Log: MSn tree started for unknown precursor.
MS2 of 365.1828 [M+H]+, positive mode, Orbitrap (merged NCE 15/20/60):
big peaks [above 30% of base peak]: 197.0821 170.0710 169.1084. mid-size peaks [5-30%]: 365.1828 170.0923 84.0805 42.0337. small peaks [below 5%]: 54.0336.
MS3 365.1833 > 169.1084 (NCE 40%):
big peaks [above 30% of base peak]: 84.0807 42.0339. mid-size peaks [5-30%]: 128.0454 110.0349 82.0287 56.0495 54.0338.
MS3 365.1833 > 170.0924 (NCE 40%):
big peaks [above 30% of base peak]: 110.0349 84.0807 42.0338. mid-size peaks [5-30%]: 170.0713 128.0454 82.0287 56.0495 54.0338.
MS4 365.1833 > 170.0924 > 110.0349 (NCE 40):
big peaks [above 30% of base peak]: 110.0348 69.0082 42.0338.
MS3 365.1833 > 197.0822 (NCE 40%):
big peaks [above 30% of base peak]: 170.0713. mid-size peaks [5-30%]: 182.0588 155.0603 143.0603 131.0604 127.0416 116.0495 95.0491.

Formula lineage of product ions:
C18H21N8O+ -(C11H8N4)-> C7H13N4O+
C18H21N8O+ -(C7H12N4O)-> C11H9N4+
Formula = C18H20N8O
Smiles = Cc1c(C(=O)Nc2[nH]nc3c2c(-c2ccccc2)nn3C)nnn1C(C)C
